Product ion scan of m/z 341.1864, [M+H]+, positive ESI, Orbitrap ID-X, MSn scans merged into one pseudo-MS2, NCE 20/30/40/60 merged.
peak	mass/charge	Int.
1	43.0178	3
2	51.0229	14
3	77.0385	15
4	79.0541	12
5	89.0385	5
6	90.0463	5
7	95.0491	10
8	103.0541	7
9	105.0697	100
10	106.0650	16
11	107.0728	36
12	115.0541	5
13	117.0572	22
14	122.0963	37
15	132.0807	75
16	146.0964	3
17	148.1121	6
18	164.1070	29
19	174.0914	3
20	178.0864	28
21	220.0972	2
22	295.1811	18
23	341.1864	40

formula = C20H24N2O3
fragments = 295.1811 C19H23N2O+, 178.0864 C10H12NO2+, 164.1070 C10H14NO+, 132.0807 C9H10N+, 122.0963 C8H12N+, 117.0572 C8H7N+, 107.0728 C7H9N+, 105.0697 C8H9+
smiles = Cc1ccc(C)c(NC(=O)CC(NCCc2ccccc2)C(=O)O)c1
